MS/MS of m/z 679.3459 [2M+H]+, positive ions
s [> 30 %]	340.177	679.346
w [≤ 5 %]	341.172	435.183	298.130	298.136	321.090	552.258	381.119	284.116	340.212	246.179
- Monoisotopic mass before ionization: 339.1695
- Formula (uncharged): C18H21N5O2
- What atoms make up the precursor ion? C36H43N10O4+
- Identify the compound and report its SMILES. CCCn1nccc1C=Cc1cc(C(=O)O)c2cnn(C(C)C)c2n1
- Instrument: Bruker timsTOF Pro 2
- Collision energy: 40 eV
- Collision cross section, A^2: 254.5
